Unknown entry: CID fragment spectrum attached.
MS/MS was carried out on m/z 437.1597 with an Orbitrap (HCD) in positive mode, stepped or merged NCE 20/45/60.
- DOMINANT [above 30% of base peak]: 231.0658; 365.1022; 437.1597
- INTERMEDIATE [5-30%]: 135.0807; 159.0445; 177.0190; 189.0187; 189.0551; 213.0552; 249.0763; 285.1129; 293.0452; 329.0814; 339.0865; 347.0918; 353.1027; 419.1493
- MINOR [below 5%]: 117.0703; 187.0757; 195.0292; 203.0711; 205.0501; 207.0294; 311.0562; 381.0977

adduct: [M+H]+
neutral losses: H2O (water) to 419.1493
formula: C25H24O7
smiles: CC(C)=CCc1c2c(c(O)c3c1OC1Oc4cc(O)ccc4C1(O)C3=O)C=CC(C)(C)O2
name: Erysenegalensein J
